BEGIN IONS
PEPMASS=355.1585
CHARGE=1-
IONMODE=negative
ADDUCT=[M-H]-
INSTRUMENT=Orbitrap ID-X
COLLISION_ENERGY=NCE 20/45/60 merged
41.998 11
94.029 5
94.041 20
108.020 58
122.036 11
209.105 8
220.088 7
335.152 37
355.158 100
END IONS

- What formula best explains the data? C16H22F2N4O3
- Candidate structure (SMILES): O=C(Nc1ccn(CC(=O)N2CCOCC2)n1)C1CCC(F)(F)CC1
